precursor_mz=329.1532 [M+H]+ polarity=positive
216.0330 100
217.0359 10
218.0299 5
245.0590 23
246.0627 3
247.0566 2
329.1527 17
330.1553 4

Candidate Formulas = C13H18F2N6O2 (0.0 ppm), C15H24N2O4S (+0.7 ppm), C10H25ClN6O2S (+3.4 ppm); 49 CHNOPSFCl formulas within 10 ppm
Formula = C15H24N2O4S
Fragments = 245.0590 C9H13N2O4S+, 216.0330 C8H10NO4S+
Smiles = Cc1oc(S(=O)(=O)N(C)C)cc1C(=O)N1CC(C)(C)C1(C)C
Name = N,N,5-trimethyl-4-(2,2,3,3-tetramethylazetidine-1-carbonyl)furan-2-sulfonamide
Instrument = Bruker timsTOF Pro 2
Collision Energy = 20 eV
Ccs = 182.4
